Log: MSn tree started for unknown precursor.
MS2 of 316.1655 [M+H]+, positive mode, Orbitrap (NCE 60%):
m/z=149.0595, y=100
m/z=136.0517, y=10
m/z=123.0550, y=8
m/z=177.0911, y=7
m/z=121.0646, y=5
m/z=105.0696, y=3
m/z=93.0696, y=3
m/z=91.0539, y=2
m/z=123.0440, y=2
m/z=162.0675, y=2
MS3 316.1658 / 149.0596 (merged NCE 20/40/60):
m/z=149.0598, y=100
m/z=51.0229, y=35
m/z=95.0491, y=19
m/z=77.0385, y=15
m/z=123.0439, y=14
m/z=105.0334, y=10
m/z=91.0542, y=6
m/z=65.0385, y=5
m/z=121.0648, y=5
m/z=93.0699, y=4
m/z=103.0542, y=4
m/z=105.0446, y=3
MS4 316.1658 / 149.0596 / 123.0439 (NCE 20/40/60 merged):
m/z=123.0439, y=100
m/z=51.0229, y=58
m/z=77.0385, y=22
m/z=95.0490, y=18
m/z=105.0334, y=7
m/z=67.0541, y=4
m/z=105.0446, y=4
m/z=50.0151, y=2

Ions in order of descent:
C17H22N3O3+, minus C8H13N3O gives C9H9O2+, minus C2H2 gives C7H7O2+
Which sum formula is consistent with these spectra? C17H21N3O3. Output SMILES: CCC(NC(=O)c1cnn(C)c1C)c1ccc2c(c1)OCCO2.
